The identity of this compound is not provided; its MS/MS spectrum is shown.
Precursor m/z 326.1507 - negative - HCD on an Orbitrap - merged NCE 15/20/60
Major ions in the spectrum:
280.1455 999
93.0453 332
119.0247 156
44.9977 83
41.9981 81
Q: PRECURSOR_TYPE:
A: [M+HCOO]-
Q: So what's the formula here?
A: C17H19N3O
Q: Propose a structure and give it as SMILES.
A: C1(Cc2ccccc2)CCN(C(=O)Nc2ccncc2)C1
